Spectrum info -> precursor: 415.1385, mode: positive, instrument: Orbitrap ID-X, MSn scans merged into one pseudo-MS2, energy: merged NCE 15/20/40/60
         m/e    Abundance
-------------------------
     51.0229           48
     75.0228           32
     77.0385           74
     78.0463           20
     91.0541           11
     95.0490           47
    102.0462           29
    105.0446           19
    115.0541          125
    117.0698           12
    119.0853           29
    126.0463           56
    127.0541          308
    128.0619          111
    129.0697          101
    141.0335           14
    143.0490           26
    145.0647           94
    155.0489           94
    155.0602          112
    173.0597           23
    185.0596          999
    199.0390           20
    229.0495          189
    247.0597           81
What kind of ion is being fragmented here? [M+H]+. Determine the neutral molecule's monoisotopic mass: 414.1315. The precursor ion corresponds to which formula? C22H23O8+. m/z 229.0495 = C13H9O4+. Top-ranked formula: C22H22O8. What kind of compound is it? Lignan lactones / Podophyllotoxins. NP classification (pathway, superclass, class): Shikimates and Phenylpropanoids > Lignans > Arylnaphthalene and aryltetralin lignans. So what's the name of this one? (-)-epipodophyllotoxin. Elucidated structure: O=C1OCC2C(O)c3cc4c(cc3C(c3cc(OC)c(OC)c(OC)c3)C12)OCO4.
